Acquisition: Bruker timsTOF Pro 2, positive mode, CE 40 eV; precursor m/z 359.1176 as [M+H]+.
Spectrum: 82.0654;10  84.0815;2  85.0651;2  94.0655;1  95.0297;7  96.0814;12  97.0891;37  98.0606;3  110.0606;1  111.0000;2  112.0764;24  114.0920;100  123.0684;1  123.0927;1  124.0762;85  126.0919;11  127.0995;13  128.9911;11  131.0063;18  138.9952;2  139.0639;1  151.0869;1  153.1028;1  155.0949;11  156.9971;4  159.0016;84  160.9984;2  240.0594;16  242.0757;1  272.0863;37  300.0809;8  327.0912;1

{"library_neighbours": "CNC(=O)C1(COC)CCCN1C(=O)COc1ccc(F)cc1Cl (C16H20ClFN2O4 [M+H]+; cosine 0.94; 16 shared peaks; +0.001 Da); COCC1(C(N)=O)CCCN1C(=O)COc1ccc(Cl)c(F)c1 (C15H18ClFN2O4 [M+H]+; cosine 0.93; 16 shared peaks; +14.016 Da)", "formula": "C16H20ClFN2O4", "precursor_ion": "C16H21ClFN2O4+", "fragments": "272.0863 C13H16ClFNO2+, 240.0594 C12H12ClFNO+, 159.0016 C7H5ClFO+, 131.0063 C6H5ClF+, 124.0762 C7H10NO+, 114.0920 C6H12NO+, 112.0764 C6H10NO+, 97.0891 C6H11N+", "smiles": "CNC(=O)C1(COC)CCCN1C(=O)COc1ccc(Cl)c(F)c1"}
